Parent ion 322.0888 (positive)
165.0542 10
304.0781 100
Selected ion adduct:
[M+H]+
Neutral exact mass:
321.0813
Formulas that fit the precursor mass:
C16H13F2NO4 (+0.8 ppm), C13H18Cl2FN3O (+1.3 ppm), C17H9F2N5 (-3.4 ppm); 35 CHNOPSFCl formulas within 5 ppm
Q: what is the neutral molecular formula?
C16H13F2NO4
Can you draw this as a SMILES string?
COc1cc(CNC(=O)c2cc(F)ccc2F)ccc1C(=O)O
Instrument:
Orbitrap ID-X
Energy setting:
20% (normalized)
